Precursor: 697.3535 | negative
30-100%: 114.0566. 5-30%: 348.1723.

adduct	[2M-H]-
formula	C18H24FN3O3
fragments	348.1723 C18H23FN3O3-; 114.0566 C5H8NO2-
smiles	O=C(O)C1CCCN1CCC(=O)N1CCN(c2ccc(F)cc2)CC1
instrument	Bruker timsTOF Pro 2
collision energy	40 eV
ccs	253.1
